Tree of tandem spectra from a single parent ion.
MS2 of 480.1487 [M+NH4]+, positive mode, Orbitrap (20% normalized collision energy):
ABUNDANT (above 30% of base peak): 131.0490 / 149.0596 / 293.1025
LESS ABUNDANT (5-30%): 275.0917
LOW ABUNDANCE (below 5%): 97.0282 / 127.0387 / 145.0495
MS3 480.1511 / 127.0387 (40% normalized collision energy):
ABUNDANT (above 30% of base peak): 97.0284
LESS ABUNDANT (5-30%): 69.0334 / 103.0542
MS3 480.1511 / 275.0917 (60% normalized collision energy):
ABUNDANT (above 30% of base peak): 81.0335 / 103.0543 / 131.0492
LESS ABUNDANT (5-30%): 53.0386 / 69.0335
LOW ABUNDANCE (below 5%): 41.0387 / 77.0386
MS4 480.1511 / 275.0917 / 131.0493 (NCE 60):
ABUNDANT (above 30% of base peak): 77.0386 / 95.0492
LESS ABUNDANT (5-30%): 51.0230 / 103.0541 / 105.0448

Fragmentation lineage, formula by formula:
C22H26NO11+, minus C16H19NO8 gives C6H7O3+
C22H26NO11+, minus C7H11NO6 gives C15H15O5+, minus C6H8O4 gives C9H7O+
Question: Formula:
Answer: C22H22O11
Question: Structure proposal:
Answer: O=C(C=Cc1ccccc1)OCC1OC(OC(=O)c2cc(O)c(O)c(O)c2)C(O)C(O)C1O
Question: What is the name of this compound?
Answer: 1-O-Galloyl-6-O-cinnamoylglucose
